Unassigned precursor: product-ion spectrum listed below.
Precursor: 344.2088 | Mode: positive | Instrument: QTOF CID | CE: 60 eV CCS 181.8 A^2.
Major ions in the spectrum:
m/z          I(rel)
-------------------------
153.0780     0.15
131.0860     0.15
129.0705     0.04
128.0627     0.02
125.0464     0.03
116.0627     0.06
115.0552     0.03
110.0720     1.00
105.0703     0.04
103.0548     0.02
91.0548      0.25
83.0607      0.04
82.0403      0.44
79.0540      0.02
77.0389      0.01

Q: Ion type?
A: [M+H]+
Q: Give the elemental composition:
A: C18H25N5O2
Q: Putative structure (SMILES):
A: CCn1cnnc1CNC(=O)N1CCOC(CCc2ccccc2)C1
